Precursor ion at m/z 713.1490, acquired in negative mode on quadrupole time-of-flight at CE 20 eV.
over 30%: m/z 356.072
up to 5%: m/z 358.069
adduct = [2M-H]-
formula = C17H15N3O4S
precursor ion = C34H29N6O8S2-
rdbe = 12
